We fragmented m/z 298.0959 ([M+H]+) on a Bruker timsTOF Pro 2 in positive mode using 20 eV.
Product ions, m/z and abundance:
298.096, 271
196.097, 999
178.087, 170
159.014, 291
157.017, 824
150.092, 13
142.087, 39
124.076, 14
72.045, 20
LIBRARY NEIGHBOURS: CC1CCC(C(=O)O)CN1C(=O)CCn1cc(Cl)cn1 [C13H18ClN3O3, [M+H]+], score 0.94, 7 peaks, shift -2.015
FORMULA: C13H16ClN3O3
FRAGMENTS: 196.097 C10H14NO3+; 178.087 C10H12NO2+; 157.017 C6H6ClN2O+; 142.087 C7H12NO2+
GROUPS: carboxylic acid, amide, pyrrolidine, pyrazole, aryl chloride
NAME: 7-[3-(4-chloro-1H-pyrazol-1-yl)propanoyl]-7-azabicyclo[2.2.1]heptane-2-carboxylic acid
SMILES: O=C(O)C1CC2CCC1N2C(=O)CCn1cc(Cl)cn1
